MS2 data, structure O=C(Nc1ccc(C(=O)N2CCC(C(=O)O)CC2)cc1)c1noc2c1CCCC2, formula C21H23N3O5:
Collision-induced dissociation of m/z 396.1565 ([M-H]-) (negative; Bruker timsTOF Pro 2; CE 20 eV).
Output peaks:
{396.157, 610}; {273.088, 980}; {229.100, 56}; {122.061, 1000}
